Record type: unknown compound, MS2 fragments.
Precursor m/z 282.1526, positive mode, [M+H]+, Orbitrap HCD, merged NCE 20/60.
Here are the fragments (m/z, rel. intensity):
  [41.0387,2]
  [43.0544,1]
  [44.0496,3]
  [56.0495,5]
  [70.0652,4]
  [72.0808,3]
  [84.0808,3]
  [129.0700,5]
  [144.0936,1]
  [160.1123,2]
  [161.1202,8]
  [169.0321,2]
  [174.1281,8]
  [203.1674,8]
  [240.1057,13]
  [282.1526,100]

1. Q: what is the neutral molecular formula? C15H23NO2S
2. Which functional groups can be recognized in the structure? tertiary amine, benzene ring, piperidine
3. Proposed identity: Pridopidine
4. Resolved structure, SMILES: C1CN(CCC)CCC1c1cccc(S(C)(=O)=O)c1
